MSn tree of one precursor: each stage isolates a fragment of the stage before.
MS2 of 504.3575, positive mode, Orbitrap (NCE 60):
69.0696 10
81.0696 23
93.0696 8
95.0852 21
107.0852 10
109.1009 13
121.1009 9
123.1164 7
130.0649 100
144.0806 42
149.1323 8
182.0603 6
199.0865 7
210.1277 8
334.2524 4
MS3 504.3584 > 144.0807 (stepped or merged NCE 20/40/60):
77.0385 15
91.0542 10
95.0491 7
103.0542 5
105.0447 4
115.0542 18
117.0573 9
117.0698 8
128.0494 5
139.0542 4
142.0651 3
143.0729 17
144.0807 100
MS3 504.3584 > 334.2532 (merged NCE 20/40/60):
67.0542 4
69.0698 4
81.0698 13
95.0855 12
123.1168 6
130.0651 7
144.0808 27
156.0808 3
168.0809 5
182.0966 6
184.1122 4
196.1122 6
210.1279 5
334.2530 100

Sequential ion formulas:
C32H46N3O2+ -(C22H36N2O2)-> C10H10N+
C32H46N3O2+ -(C8H14N2O2)-> C24H32N+
{"adduct": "[M+H]+", "formula": "C32H45N3O2", "smiles": "CC(C)CC1NC(=O)C2CC34CC5C6(C)CCCC(C)(C)C6CCC5(C)N(c5ccccc53)C4N2C1=O"}
